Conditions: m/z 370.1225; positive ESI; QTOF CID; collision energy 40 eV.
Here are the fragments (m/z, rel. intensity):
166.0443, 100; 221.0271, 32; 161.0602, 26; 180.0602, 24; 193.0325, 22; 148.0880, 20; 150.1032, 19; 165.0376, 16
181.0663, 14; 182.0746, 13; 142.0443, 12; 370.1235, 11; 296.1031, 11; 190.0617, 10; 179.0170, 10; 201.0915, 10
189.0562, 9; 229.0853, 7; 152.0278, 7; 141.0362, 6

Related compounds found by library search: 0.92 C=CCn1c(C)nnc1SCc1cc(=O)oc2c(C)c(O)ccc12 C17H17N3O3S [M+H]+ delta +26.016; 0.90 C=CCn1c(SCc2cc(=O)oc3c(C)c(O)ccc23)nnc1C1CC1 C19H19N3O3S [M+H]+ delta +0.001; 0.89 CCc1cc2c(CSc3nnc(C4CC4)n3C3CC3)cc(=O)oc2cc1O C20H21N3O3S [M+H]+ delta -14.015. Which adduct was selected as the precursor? [M+H]+. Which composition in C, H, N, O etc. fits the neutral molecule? C19H19N3O3S. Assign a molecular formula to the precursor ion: C19H20N3O3S+. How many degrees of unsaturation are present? 12. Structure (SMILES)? c12oc(=O)cc(CSc3nnc(C4CC4)n3C3CC3)c1ccc(O)c2C.
